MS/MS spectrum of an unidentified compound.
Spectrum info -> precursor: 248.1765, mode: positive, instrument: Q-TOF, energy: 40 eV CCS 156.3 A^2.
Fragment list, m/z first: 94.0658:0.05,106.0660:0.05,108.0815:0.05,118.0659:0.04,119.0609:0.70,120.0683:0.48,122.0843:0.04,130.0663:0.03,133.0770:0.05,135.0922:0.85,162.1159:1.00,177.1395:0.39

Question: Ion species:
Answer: [M+H]+
Question: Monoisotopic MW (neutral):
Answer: 247.1685
Question: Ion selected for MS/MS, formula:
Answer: C14H22N3O+
Question: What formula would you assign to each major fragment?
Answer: 177.1395 C11H17N2+, 162.1159 C10H14N2+, 135.0922 C8H11N2+, 120.0683 C7H8N2+, 119.0609 C7H7N2+
Question: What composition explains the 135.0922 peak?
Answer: C8H11N2+
Question: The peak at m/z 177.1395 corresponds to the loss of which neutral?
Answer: C3H5NO
Question: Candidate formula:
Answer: C14H21N3O
Question: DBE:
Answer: 6
Question: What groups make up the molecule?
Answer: amide; primary amine; aniline nitrogen; benzene ring
Question: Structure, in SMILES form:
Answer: CC1CN(C)c2ccccc2N(C(=O)C(C)N)C1
